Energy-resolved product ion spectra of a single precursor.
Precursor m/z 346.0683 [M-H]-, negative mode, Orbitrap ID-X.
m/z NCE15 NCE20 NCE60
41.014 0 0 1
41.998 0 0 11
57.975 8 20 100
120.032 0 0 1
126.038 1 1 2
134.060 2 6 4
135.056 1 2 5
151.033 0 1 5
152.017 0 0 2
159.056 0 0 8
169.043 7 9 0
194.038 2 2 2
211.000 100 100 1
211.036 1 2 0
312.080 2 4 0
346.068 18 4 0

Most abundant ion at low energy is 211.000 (C8H7N2OS2-); at high energy it is 57.975 (CNS-).
{"fragments": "211.000 C8H7N2OS2-, 57.975 CNS-, 41.998 CNO-", "formula": "C16H17N3O2S2", "smiles": "c1(C)ccccc1C(=O)NC(=S)Nc1sc(C)c(C)c1C(N)=O", "name": "4,5-dimethyl-2-({[(2-methylbenzoyl)amino]carbothioyl}amino)-3-thiophenecarboxamide"}
